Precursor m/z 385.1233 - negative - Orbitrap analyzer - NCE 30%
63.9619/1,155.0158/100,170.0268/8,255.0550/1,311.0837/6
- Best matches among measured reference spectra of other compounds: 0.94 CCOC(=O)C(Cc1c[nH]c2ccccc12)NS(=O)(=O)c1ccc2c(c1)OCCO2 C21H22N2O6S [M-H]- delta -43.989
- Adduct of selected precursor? [M-H]-
- Which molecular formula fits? C20H22N2O4S
- Annotation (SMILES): CCOC(=O)C(Cc1c[nH]c2ccccc12)NS(=O)(=O)c1ccc(C)cc1
